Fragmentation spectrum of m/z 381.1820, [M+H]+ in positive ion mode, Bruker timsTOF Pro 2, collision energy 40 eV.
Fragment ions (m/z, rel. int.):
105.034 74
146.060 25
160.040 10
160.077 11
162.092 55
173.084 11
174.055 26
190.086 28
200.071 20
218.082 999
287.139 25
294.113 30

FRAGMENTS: 294.113 C18H16NO3+; 218.082 C12H12NO3+; 162.092 C10H12NO+; 105.034 C7H5O+
FORMULA: C22H24N2O4
NAME: 4-{4-[(3R)-3-phenoxypyrrolidine-1-carbonyl]benzoyl}morpholine
SMILES: O=C(c1ccc(C(=O)N2CCC(Oc3ccccc3)C2)cc1)N1CCOCC1
